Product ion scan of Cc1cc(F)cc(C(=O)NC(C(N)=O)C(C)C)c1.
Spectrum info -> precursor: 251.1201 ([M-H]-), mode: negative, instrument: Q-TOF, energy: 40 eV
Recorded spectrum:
mz;relative abundance
89.040;65
98.012;14
109.046;100
128.051;4
141.067;6
147.049;17
148.057;37
152.051;3
190.055;10
208.067;2
